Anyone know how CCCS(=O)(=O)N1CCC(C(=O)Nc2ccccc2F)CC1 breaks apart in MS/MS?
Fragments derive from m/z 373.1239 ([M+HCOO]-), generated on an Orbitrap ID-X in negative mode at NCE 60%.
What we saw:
44.9979 ... 137
63.9622 ... 709 (O2S-)
64.9700 ... 78 (HO2S-)
78.9732 ... 78 (HNO2S-)
79.9810 ... 451 (H2NO2S-)
107.0172 ... 606 (C3H7O2S-)
107.0376 ... 80 (C6H5NO-)
110.0411 ... 401 (C6H5FN-)
118.0297 ... 29 (C7H4NO-)
122.0281 ... 1000 (C3H8NO2S-)
133.0771 ... 30
148.0439 ... 241 (C5H10NO2S-)
172.0771 ... 68 (C11H10NO-)
193.0444 ... 282
201.1036 ... 373 (C12H13N2O-)
221.1100 ... 92 (C12H14FN2O-)
